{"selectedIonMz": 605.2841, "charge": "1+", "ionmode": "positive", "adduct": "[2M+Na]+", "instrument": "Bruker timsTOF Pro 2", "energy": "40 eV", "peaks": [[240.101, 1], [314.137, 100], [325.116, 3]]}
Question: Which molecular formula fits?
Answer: C16H21NO4
Question: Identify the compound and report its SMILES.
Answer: CCOC(C(=O)N1CCC(C(=O)O)CC1)c1ccccc1
Question: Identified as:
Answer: 1-(2-ethoxy-2-phenylacetyl)piperidine-4-carboxylic acid
